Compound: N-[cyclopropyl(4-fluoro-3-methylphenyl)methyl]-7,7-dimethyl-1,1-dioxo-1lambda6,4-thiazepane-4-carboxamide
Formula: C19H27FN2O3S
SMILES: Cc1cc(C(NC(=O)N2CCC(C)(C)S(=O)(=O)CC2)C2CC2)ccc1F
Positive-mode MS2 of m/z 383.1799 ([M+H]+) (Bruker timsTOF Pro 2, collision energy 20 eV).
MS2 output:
122.0278 3 C3H8NO2S+
163.0924 100 C11H12F+
178.0906 28 C7H16NO2S+
204.0699 3 C8H14NO3S+
206.0986 3 C12H13FNO+
383.1813 23 C19H28FN2O3S+
CCS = 188.9
